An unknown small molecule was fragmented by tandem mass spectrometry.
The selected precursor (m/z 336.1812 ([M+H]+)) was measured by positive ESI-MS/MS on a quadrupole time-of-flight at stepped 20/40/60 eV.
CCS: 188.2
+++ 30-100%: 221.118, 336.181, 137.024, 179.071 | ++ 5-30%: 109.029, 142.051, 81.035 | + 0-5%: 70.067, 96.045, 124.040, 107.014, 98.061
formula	C18H25NO5
smiles	CCCOc1ccc(C(=O)N2CCC(C(=O)O)C2)cc1OCCC
